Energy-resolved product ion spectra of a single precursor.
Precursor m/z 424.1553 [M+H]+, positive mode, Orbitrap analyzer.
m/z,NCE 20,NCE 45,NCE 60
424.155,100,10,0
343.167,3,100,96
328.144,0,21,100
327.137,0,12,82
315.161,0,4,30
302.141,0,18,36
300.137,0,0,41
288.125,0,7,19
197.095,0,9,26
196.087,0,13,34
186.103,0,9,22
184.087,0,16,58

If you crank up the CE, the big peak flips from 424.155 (C20H22N7O2S+) to 328.144 (C19H16N6+).
Question: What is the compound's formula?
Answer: C20H21N7O2S
Question: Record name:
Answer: VEGFR-2-IN-6
Question: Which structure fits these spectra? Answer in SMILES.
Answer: Cc1ccc(Nc2nccc(N(C)c3ccc4c(C)[nH]nc4c3)n2)cc1S(N)(=O)=O
